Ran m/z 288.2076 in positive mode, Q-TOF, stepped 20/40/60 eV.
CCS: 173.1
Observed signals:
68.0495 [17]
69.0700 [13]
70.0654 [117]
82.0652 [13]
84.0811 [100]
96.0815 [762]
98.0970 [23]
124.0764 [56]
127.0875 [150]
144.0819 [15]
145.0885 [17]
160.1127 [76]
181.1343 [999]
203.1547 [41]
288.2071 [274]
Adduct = [M+H]+
Neutral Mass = 287.1998
Precursor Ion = C17H26N3O+
Fragments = 203.1547 C13H19N2+, 181.1343 C10H17N2O+, 160.1127 C11H14N+, 127.0875 C6H11N2O+, 124.0764 C7H10NO+, 96.0815 C6H10N+, 84.0811 C5H10N+, 70.0654 C4H8N+
Formula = C17H25N3O
Rdbe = 7
Smiles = C=CCNC(=O)CN1CCC(Nc2ccc(C)cc2)CC1
